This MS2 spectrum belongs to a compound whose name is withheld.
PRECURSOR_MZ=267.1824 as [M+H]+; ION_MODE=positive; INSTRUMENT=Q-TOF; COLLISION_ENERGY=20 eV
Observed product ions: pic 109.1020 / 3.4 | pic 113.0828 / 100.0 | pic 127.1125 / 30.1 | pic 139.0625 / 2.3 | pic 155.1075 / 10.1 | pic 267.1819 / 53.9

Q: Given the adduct [M+H]+, what is the neutral mass? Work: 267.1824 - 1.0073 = 266.1751 Da.
Note: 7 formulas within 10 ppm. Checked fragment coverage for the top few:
C10H23FN4O3 -1.1 ppm, 22%
C11H27N2O3P -3.0 ppm, 91%
C13H22N4O2 +3.2 ppm, 100%
Scoring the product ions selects C13H22N4O2 (mass error +3.2 ppm, RDBE 5).
Annotated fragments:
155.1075 C9H15O2+, loss of C4H8N4
127.1125 C8H15O+, loss of C5H8N4O
113.0828 C4H9N4+, loss of C9H14O2
109.1020 C8H13+, loss of C5H10N4O2
Matched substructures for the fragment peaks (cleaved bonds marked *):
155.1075 *C(=O)C1CCCOC1C(C)C
127.1125 *C1CCCOC1C(C)C
113.0828 *N(C)Cc1nnc[nH]1
Conclusion: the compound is C(=O)(C1CCCOC1C(C)C)N(C)Cc1nnc[nH]1, formula C13H22N4O2.
